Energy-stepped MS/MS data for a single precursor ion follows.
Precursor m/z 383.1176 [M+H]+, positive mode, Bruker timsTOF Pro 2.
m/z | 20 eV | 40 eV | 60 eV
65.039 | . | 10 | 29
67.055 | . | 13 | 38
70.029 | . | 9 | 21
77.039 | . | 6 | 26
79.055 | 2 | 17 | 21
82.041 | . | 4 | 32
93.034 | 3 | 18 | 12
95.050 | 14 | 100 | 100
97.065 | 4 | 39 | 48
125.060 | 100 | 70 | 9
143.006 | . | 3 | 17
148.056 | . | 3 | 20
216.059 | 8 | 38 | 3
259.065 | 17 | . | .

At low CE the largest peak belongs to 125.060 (C7H9O2+); by high CE, 95.050 (C6H7O+) is largest.
FRAGMENTS	259.065 C11H13ClFN2O2+; 216.059 C10H12ClFNO+; 148.056 C9H7FN+; 143.006 C7H5ClF+; 125.060 C7H9O2+; 97.065 C6H9O+; 95.050 C6H7O+; 93.034 C6H5O+
FORMULA	C18H20ClFN2O4
SMILES	COCC(NC(=O)N1CCOC(c2ccc(F)c(Cl)c2)C1)c1ccco1
